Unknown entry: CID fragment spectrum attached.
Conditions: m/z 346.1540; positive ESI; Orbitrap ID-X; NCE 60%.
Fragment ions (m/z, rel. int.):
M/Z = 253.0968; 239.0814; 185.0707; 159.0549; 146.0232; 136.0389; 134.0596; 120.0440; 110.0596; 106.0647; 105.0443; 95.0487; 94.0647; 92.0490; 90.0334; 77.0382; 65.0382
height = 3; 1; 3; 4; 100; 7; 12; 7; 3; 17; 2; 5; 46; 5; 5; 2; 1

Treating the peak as [M+H]+ leaves a neutral of 346.1540 - 1.0073 = 345.1467 Da.
Filtering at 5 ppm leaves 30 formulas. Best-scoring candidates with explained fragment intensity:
C11H17F2N9O2 -1.7 ppm, 98%
C21H19N3O2 -2.9 ppm, 100%
C12H21FN7O2P -3.2 ppm, 100%
Tied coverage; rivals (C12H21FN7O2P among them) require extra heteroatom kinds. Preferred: C21H19N3O2, -2.9 ppm, RDBE 14.
The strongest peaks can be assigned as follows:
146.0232 C8H4NO2+, loss of C13H16N2
134.0596 C8H8NO+, loss of C13H12N2O
120.0440 C7H6NO+, loss of C14H14N2O
106.0647 C7H8N+, loss of C14H12N2O2
94.0647 C6H8N+, loss of C15H12N2O2
92.0490 C6H6N+, loss of C15H14N2O2
90.0334 C6H4N+, loss of C15H16N2O2
Parts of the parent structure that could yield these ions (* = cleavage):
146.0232 *C(=O)Nc1cccc(C(*)=O)c1
134.0596 *C(=O)N(C)c1ccccc1
120.0440 *C(=O)Nc1ccccc1
106.0647 *N(C)c1ccccc1
Correct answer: CN(C(=O)c1cccc(NC(=O)Nc2ccccc2)c1)c1ccccc1 with formula C21H19N3O2
